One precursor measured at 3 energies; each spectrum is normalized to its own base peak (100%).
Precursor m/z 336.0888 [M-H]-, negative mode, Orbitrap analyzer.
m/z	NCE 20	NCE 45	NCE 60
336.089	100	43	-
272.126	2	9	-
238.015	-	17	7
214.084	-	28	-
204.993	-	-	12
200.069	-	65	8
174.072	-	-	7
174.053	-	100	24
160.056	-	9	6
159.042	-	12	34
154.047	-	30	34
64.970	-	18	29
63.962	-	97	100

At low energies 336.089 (C14H17F3NO3S-) dominates the spectrum; 63.962 (O2S-) does so at high energies.
Fragments: 159.042 C8H6F3-, 64.970 HO2S-, 63.962 O2S-
Formula: C14H18F3NO3S
Smiles: Cc1cc(C(F)(F)F)ccc1S(=O)(=O)NC1CCCOCC1
